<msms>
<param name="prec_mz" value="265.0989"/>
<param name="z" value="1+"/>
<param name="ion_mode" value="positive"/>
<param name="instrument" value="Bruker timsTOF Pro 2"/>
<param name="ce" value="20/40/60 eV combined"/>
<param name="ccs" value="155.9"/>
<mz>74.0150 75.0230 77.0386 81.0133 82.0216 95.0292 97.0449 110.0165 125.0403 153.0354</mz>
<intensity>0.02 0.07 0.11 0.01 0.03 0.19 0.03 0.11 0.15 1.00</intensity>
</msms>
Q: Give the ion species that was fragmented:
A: [M+H]+
Q: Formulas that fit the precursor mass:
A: C5H15ClF2N6O2 (+1.2 ppm), C13H13FN2O3 (+2.3 ppm), C8H17ClN6S (-2.9 ppm), C13H16N2O2S (-6.2 ppm), C8H13F5N2O2 (+7.2 ppm); 26 CHNOPSFCl formulas within 10 ppm
Q: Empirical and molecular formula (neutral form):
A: C13H13FN2O3
Q: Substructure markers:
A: 77.0386 = phenyl
Q: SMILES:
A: COc1ccc(C(=O)NCc2cc(C)on2)cc1F
